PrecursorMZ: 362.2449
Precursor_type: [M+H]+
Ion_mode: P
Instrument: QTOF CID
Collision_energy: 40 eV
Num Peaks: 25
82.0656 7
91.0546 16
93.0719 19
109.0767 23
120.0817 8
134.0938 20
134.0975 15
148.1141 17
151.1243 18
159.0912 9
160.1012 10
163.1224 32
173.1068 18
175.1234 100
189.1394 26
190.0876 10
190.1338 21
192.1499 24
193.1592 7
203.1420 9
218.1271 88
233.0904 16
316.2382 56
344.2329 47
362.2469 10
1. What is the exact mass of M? 361.2365
2. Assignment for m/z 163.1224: C10H15N2+
3. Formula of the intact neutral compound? C20H31N3O3
4. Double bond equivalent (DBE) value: 7
5. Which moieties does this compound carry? carboxylic acid, amide, pyrimidine
6. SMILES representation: CC(C)CC(C)(CC(=O)O)C(=O)N1CCc2nc(C(C)(C)C)ncc2C1
7. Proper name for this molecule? 3-{2-tert-butyl-5H,6H,7H,8H-pyrido[4,3-d]pyrimidine-6-carbonyl}-3,5-dimethylhexanoic acid
